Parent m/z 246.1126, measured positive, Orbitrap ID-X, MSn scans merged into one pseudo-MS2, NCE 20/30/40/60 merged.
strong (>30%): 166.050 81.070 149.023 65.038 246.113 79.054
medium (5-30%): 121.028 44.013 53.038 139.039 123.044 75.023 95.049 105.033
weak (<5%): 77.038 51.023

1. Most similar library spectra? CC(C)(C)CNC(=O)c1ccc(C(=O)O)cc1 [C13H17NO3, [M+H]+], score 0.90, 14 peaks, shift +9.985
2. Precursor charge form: [M+H]+
3. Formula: C14H15NO3
4. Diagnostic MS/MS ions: 105.033 = benzoyl
5. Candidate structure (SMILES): O=C(O)c1cccc(C(=O)NC2CC=CCC2)c1
6. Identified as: 3-[(cyclohex-3-en-1-yl)carbamoyl]benzoic acid
